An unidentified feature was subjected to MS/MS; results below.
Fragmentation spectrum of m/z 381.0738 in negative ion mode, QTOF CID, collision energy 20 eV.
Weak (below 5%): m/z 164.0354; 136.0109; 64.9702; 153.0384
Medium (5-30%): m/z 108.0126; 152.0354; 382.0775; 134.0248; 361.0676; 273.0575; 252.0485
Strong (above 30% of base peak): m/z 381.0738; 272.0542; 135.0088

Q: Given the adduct [M-H]-, what is the neutral mass? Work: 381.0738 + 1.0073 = 382.0811 Da.
Formula: C14H17F3N2O5S, +0.1 ppm, RDBE 6 (one of 187 candidates at 10 ppm).
Main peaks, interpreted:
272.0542 C12H9F3NO3-, loss of C2H7NO2S
152.0354 C7H6NO3-, loss of C7H10F3NO2S
135.0088 C7H3O3-, loss of C7H13F3N2O2S
134.0248 C7H4NO2-, loss of C7H12F3NO3S
108.0126 C2H6NO2S-, loss of C12H10F3NO3
Taken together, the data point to CN(C)S(=O)(=O)C1CN(C(=O)c2c(O)cccc2O)CC1C(F)(F)F (C14H17F3N2O5S).
